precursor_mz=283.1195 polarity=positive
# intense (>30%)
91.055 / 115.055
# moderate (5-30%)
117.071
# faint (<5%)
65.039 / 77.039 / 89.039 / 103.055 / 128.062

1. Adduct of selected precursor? [M+H]+
2. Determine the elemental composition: C15H14N4O2
3. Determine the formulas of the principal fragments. 117.071 C9H9+; 115.055 C9H7+; 91.055 C7H7+
4. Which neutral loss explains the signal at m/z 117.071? C6H6N4O2
5. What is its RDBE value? 11
6. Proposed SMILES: Cc1nc(Cc2noc(C3(c4ccccc4)CC3)n2)no1
7. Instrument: Bruker timsTOF Pro 2
8. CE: 60 eV
9. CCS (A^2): 161.3
